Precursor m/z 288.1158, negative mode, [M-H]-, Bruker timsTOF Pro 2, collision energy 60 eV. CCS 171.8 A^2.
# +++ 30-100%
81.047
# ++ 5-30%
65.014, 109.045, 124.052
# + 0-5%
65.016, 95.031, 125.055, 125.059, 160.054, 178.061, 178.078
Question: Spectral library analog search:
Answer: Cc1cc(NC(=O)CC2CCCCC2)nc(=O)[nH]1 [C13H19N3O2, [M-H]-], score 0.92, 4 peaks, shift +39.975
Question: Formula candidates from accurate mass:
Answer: C15H16FN3O2 (+1.5 ppm), C10H17ClFN7 (+4.4 ppm), C7H21ClFN7S (-7.2 ppm); 26 CHNOPSFCl formulas within 10 ppm
Question: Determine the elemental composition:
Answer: C15H16FN3O2
Question: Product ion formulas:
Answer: 178.061 C8H8N3O2-, 124.052 C5H6N3O-, 109.045 C7H6F-, 65.014 C3HN2-
Question: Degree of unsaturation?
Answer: 9
Question: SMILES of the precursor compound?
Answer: Cc1cc(NC(=O)C(C)Cc2cccc(F)c2)nc(=O)[nH]1
